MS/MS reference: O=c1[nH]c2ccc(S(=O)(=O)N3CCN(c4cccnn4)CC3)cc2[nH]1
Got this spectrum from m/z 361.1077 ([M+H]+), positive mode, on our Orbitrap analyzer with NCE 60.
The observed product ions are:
# High
96.056
# Mid
68.050 81.045 105.045 108.056 109.064 120.056 122.071 134.071 136.087 148.087 149.035 151.050 165.114
# Low
83.061 123.079 133.040 161.046 163.098
